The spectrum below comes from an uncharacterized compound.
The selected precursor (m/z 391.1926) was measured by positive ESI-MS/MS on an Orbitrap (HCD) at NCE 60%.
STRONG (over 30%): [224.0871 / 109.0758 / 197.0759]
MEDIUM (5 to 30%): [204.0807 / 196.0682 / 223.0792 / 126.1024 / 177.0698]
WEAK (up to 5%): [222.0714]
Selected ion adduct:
[M+H]+
How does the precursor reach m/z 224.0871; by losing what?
C8H13N3O
Neutral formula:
C23H23FN4O
What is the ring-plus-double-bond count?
14
Record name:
3-(5-fluoro-2-phenyl-1H-indol-3-yl)-N-[2-(1-methyl-1H-pyrazol-4-yl)ethyl]propanamide
Candidate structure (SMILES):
C(Cc1c(-c2ccccc2)[nH]c2ccc(F)cc12)C(=O)NCCc1cnn(C)c1
